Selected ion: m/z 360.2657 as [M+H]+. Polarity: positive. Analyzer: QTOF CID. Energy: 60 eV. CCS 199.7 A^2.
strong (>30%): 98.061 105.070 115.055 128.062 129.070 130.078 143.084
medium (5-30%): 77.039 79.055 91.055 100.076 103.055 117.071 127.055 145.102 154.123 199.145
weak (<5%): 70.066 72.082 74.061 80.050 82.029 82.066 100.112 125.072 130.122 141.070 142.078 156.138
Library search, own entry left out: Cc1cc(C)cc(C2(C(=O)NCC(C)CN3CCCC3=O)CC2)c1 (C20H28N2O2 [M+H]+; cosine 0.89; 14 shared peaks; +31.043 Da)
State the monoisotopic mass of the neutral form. 359.2573
Molecular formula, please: C21H33N3O2
Determine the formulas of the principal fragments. 145.102 C11H13+; 143.084 C11H11+; 130.078 C10H10+; 129.070 C10H9+; 128.062 C10H8+; 115.055 C9H7+; 105.070 C8H9+; 98.061 C5H8NO+
From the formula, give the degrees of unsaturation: 7
Structure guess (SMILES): O=C(NCC1CN(CC(C)C)CCO1)N1CC(Cc2ccc(C)cc2)C1
What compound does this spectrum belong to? 3-[(4-methylphenyl)methyl]-N-{[4-(2-methylpropyl)morpholin-2-yl]methyl}azetidine-1-carboxamide
